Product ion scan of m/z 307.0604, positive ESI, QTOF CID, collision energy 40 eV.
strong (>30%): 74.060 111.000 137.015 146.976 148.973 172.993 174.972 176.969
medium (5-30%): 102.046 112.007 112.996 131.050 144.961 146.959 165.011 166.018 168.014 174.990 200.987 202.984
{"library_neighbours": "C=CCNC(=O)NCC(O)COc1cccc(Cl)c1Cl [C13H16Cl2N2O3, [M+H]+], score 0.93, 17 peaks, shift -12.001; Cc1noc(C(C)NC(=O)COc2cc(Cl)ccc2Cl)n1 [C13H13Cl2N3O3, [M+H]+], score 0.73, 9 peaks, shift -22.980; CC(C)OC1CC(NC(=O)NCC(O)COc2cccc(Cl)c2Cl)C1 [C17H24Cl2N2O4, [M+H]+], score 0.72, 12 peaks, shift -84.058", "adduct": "[M+H]+", "formula": "C12H16Cl2N2O3", "fragments": "174.972 C7H5Cl2O+, 146.976 C6H5Cl2+, 111.000 C6H4Cl+", "smiles": "CCNC(=O)NCC(O)COc1cccc(Cl)c1Cl", "name": "1-[3-(2,3-dichlorophenoxy)-2-hydroxypropyl]-3-ethylurea"}
